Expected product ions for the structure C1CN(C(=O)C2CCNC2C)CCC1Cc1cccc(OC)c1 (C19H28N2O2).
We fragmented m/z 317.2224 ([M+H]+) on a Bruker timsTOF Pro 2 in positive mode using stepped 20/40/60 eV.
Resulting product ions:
```text
* 274.181 (100.0) C17H24NO2+
* 317.223 (60.0) C19H29N2O2+
* 112.076 (41.4) C6H10NO+
* 121.065 (28.6) C8H9O+
* 206.154 (21.3) C13H20NO+
* 232.170 (8.8) C15H22NO+
* 152.108 (8.2) C9H14NO+
* 147.081 (7.9) C10H11O+
* 91.055 (7.4) C7H7+
* 84.081 (4.0) C5H10N+
* 161.097 (4.0) C11H13O+
* 98.061 (3.0) C5H8NO+
```
